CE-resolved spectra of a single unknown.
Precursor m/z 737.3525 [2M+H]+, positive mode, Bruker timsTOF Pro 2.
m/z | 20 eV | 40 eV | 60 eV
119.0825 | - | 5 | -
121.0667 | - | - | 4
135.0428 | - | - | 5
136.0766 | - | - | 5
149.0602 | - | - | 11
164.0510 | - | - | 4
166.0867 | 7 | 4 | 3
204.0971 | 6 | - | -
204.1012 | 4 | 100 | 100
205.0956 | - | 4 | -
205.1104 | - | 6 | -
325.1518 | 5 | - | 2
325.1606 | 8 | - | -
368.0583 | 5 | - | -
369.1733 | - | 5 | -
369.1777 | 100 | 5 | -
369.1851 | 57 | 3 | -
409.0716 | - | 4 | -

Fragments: 204.1012 C12H14NO2+; 149.0602 C9H9O2+
Formula: C21H24N2O4
Smiles: CCOc1ccccc1C(=O)NC(C)c1ccc2c(c1)OC(CC)C(=O)N2
